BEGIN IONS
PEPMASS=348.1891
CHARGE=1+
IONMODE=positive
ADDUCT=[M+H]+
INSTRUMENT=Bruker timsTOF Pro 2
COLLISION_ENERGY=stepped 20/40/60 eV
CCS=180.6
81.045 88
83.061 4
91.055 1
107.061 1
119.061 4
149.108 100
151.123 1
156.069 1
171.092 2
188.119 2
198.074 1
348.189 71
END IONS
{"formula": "C19H23F2N3O", "groups": "alcohol, tertiary amine, benzene ring, pyrrolidine, pyrazole, aryl fluoride", "smiles": "C1C(O)CC(c2cc(F)ccc2F)N1Cc1ccn(C2CCCC2)n1"}
